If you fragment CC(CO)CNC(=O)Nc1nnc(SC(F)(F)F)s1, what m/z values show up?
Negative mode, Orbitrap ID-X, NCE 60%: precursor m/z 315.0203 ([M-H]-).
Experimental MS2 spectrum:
strong (>30%): 100.9676
medium (5-30%): 97.9817 66.0094
weak (<5%): 57.9753 41.0142
